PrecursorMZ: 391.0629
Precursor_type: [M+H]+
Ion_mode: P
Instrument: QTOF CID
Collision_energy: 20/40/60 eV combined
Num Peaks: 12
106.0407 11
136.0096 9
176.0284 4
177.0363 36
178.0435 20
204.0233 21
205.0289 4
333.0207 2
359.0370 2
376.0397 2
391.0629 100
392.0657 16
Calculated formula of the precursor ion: C17H16ClN4O3S+
Peak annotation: 204.0233 C9H6N3OS+, 178.0435 C8H8N3S+, 176.0284 C8H6N3S+
Proposed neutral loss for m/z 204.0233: C8H10ClNO2
Formula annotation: C17H15ClN4O3S
Functional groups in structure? amide, methoxy, benzene ring, thiazole, pyrimidine, aryl chloride
Candidate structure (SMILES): COc1cc(OC)c(NC(=O)c2sc(-c3ncccn3)nc2C)cc1Cl
